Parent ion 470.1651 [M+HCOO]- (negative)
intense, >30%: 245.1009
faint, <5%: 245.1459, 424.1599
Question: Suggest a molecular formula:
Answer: C19H22F3N5O3
Question: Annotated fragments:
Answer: 424.1599 C19H21F3N5O3-
Question: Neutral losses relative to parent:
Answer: CH2O2 (formic acid from the adduct) to 424.1599
Question: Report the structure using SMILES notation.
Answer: COc1ccc(NC(=O)N2CCC(Nc3cc(C(F)(F)F)ncn3)CC2)cc1OC
Question: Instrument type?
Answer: Orbitrap ID-X
Question: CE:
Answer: NCE 20%
